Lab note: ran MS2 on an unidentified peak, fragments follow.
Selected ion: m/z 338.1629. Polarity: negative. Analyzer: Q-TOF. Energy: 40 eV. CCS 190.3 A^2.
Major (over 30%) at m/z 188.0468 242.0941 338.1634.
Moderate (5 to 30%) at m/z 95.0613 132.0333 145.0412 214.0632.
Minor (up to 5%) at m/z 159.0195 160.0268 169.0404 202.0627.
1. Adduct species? [M-H]-
2. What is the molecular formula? C18H21N5O2
3. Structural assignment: Cc1cc(C)n(C2CCCN(C(=O)c3ccc4[nH]c(=O)[nH]c4c3)C2)n1
